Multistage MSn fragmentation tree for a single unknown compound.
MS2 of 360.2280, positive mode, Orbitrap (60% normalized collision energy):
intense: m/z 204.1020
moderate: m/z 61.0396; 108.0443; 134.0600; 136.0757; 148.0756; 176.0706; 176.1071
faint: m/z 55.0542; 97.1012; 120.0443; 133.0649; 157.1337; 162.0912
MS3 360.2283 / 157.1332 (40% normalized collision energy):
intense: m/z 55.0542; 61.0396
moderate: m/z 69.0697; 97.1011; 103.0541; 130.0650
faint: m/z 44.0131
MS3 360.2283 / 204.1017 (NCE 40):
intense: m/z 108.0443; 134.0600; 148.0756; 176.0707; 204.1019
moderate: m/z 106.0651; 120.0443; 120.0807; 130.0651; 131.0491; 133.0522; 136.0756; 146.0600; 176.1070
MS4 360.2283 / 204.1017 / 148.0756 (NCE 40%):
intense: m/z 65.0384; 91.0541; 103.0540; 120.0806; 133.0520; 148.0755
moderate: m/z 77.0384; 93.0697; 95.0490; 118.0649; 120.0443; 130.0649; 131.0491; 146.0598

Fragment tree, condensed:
C20H30N3O3+, minus C12H13NO2 gives C8H17N2O+
C20H30N3O3+, minus C8H16N2O gives C12H14NO2+, minus C3H4O gives C9H10NO+
{"adduct": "[M+H]+", "formula": "C20H29N3O3", "smiles": "CCOc1ccc(N2CC(NC(=O)NC3CCCCC3C)CC2=O)cc1"}
